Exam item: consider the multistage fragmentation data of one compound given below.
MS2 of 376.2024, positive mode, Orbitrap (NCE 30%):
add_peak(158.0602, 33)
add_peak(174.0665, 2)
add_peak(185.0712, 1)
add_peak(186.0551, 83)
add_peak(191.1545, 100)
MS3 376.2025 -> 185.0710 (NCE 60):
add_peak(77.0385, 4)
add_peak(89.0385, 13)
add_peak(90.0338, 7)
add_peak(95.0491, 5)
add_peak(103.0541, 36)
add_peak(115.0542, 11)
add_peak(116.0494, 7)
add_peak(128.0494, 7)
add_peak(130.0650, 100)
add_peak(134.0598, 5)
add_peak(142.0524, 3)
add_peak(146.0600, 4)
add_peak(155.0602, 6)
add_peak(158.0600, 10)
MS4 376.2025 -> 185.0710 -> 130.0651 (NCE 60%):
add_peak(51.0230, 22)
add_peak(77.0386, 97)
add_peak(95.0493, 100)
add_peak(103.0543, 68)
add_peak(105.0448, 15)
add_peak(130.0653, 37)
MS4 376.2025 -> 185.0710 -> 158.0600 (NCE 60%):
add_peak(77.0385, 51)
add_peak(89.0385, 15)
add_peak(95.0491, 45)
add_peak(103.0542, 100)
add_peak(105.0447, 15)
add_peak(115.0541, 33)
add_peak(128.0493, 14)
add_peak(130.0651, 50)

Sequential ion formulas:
C23H26N3O2+ -(C12H17NO)-> C11H9N2O+ -(C2HNO)-> C9H8N+
C23H26N3O2+ -(C12H17NO)-> C11H9N2O+ -(CHN)-> C10H8NO+
ADDUCT	[M+H]+
FORMULA	C23H25N3O2
SMILES	O=C(Cc1cc2ccccc2[nH]c1=O)N1CCN(CCc2ccccc2)CC1
